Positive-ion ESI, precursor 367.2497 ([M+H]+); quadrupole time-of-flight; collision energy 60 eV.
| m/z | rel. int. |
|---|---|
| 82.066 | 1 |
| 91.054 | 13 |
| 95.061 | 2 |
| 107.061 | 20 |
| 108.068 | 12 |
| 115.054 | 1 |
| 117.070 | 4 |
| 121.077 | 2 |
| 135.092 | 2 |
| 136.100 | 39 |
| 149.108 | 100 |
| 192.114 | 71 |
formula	C22H30N4O
smiles	O=C(NCCc1cn2c(n1)CCCC2)N1CCC(Cc2ccccc2)CC1
